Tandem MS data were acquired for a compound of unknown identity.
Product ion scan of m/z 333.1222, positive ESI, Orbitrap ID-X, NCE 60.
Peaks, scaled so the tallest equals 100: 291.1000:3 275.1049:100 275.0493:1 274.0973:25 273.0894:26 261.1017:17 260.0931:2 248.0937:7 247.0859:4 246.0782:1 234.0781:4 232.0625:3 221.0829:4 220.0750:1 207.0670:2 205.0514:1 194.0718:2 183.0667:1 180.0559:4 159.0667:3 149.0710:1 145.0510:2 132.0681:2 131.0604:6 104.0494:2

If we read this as [M+H]+, the neutral should be 333.1222 - 1.0073 = 332.1149 Da.
How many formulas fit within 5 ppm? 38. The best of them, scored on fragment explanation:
C9H18F2N4O7 +1.7 ppm, 87%
C13H21FN4OS2 +2.5 ppm, 90%
C14H21ClN2O5 +3.1 ppm, 89%
C13H21N2O6P +3.6 ppm, 88%
C16H12N8O +4.6 ppm, 100%
Since C16H12N8O explains more fragment intensity than any rival, it was chosen (+4.6 ppm, RDBE 15).
Given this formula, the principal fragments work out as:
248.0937 C14H10N5+, loss of C2H3N3O
234.0781 C13H8N5+, loss of C3H5N3O
232.0625 C13H6N5+, loss of C3H7N3O
131.0604 C8H7N2+, loss of C8H6N6O
Structure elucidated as Cc1nc2ccc(-n3c(-c4nonc4N)nc4cnccc43)cc2[nH]1; its formula is C16H12N8O.
